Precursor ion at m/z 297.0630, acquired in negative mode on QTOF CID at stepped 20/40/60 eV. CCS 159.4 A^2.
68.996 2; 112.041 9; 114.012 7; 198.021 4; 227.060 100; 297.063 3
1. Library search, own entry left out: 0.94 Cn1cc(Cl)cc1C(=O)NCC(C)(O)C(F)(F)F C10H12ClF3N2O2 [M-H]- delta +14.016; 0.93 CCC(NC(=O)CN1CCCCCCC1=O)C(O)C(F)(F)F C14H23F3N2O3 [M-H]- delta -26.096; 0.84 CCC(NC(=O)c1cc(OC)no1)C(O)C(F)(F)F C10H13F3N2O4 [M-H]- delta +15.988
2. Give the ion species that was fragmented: [M-H]-
3. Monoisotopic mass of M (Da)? 298.0696
4. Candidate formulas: C13H18Cl2F2O (0.0 ppm), C11H14ClF3N2O2 (+2.3 ppm), C17H9F3N2 (-5.1 ppm), C13H21Cl2FS (-7.5 ppm); 50 CHNOPSFCl formulas within 10 ppm
5. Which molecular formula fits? C11H14ClF3N2O2
6. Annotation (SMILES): CCC(NC(=O)c1cc(Cl)cn1C)C(O)C(F)(F)F
